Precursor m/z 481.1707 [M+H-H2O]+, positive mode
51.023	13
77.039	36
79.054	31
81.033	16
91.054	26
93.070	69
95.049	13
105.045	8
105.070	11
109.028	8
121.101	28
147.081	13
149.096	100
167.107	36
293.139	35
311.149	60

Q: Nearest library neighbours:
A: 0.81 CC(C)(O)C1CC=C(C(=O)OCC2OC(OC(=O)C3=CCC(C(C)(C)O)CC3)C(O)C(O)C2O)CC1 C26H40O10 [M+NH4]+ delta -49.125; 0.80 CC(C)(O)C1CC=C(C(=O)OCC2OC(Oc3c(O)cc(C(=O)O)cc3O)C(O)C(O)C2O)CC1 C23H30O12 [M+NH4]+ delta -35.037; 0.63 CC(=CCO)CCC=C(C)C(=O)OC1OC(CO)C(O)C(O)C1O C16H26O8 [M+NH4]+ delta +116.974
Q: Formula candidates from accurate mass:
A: C23H30O12 (+0.5 ppm), C20H30F4N4O2S2 (-1.3 ppm), C20H30N6O5S2 (+4.2 ppm); 200 CHNOPSFCl formulas within 5 ppm
Q: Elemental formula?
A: C23H30O12
Q: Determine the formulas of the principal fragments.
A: 311.149 C16H23O6+; 293.139 C16H21O5+; 167.107 C10H15O2+; 149.096 C10H13O+; 121.101 C9H13+; 93.070 C7H9+; 79.054 C6H7+; 77.039 C6H5+
Q: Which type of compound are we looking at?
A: Phenylpropanoids and polyketides > Tannins > Hydrolyzable tannins
Q: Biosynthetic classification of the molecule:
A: Shikimates and Phenylpropanoids / Phenolic acids (C6-C1)
Q: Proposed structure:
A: CC(C)(O)C1CC=C(C(=O)OCC2OC(Oc3cc(C(=O)O)cc(O)c3O)C(O)C(O)C2O)CC1
Q: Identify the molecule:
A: cypellocarpin A
Q: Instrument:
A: Orbitrap ID-X, MSn scans merged into one pseudo-MS2
Q: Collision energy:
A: NCE 15/20/40/45/60 merged
